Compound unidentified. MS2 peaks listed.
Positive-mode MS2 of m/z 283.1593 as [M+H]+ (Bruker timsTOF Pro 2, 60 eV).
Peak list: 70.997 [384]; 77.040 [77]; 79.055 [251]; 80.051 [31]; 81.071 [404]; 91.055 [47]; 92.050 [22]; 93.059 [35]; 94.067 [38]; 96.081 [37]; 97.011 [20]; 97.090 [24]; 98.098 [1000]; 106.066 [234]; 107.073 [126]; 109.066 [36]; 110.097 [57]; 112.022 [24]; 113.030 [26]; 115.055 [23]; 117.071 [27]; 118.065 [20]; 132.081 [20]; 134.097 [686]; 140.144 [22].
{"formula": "C13H22N4OS", "groups": "amide; secondary amine", "smiles": "CCCNC(=O)C1(NCc2csnn2)CCCCC1", "name": "N-propyl-1-{[(1,2,3-thiadiazol-4-yl)methyl]amino}cyclohexane-1-carboxamide"}
